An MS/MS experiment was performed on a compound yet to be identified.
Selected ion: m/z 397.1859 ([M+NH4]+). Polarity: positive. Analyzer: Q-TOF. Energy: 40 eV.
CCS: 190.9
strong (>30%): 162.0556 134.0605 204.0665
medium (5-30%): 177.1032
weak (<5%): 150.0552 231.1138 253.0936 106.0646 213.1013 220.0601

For [M+NH4]+ the neutral molecule weighs 397.1859 - 18.0338 = 379.1521.
95 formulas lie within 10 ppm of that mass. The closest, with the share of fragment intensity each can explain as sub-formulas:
C15H22N7O3P -0.3 ppm, 99%
C16H22ClN7O2 -0.7 ppm, 99%
C14H18FN9O3 +1.1 ppm, 99%
C21H21N3O4 -3.0 ppm, 100%
C17H17N9O2 +4.1 ppm, 100%
No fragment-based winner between C21H21N3O4 and C17H17N9O2; C21H21N3O4 is assigned (-3.0 ppm, RDBE 13).
Fragment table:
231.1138 C13H15N2O2+, loss of C8H10N2O2
204.0665 C11H10NO3+, loss of C10H15N3O
177.1032 C10H13N2O+, loss of C11H12N2O3
162.0556 C9H8NO2+, loss of C12H17N3O2
150.0552 C8H8NO2+, loss of C13H17N3O2
134.0605 C8H8NO+, loss of C13H17N3O3
Matched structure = 3-(3-oxo-3,4-dihydro-2H-1,4-benzoxazin-4-yl)-N-[3-(2-oxopyrrolidin-1-yl)phenyl]propanamide, C21H21N3O4, O=C(CCN1C(=O)COc2ccccc21)Nc1cccc(N2CCCC2=O)c1
